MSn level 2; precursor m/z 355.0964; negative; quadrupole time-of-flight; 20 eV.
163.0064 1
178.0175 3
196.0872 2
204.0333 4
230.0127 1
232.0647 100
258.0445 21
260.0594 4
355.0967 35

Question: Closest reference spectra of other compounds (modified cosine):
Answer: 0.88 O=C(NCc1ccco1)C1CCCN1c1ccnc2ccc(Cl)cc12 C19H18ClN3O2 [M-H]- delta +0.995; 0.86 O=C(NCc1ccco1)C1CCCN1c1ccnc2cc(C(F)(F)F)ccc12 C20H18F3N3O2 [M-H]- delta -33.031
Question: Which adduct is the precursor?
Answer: [M-H]-
Question: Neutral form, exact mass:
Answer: 356.1040
Question: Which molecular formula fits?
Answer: C18H17ClN4O2
Question: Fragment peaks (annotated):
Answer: 260.0594 C13H11ClN3O-; 258.0445 C13H9ClN3O-; 232.0647 C12H11ClN3-
Question: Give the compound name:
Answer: 1-(7-chloroquinazolin-4-yl)-N-[(furan-2-yl)methyl]pyrrolidine-2-carboxamide
Question: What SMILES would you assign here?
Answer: O=C(NCc1ccco1)C1CCCN1c1ncnc2cc(Cl)ccc12
